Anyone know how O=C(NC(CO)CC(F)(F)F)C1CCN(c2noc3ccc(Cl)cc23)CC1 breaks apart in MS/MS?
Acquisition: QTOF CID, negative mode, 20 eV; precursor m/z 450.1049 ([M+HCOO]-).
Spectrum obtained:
Abundant [above 30% of base peak]: 384.0915 404.0999
Less abundant [5-30%]: 278.0737
Low abundance [below 5%]: 151.9892 278.0644 405.0957 406.0845
CCS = 202.8
